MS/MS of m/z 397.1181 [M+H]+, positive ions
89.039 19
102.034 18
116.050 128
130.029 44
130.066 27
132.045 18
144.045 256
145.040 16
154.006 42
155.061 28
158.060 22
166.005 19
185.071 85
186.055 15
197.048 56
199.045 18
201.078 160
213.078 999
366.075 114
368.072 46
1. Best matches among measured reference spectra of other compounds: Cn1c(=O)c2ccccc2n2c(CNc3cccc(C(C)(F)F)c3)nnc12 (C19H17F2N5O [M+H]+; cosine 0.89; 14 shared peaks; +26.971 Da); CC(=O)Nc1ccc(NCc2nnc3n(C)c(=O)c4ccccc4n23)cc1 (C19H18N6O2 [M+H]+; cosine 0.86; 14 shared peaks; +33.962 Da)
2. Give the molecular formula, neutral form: C19H17ClN6O2
3. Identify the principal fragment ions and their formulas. 366.075 C18H13ClN5O2+, 213.078 C11H9N4O+, 201.078 C10H9N4O+, 144.045 C9H6NO+, 116.050 C8H6N+
4. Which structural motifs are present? amide, aniline nitrogen, benzene ring, pyrimidine, aryl chloride
5. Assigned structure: CNC(=O)c1ccc(NCc2nnc3n(C)c(=O)c4ccccc4n23)cc1Cl
6. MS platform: Bruker timsTOF Pro 2
7. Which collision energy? stepped 20/40/60 eV
8. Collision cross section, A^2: 191.8
